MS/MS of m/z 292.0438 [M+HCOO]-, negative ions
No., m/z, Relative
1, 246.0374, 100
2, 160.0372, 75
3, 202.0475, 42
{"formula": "C10H8F3NO3", "fragments": "246.0374 C10H7F3NO3-, 202.0475 C9H7F3NO-, 160.0372 C7H5F3N-", "rdbe": "6", "groups": "carboxylic acid; amide; benzene ring; trifluoromethyl", "smiles": "CC(=O)Nc1cc(C(=O)O)cc(C(F)(F)F)c1", "name": "3-acetamido-5-(trifluoromethyl)benzoic acid", "instrument": "Orbitrap ID-X", "collision_energy": "stepped or merged NCE 15/20/60"}
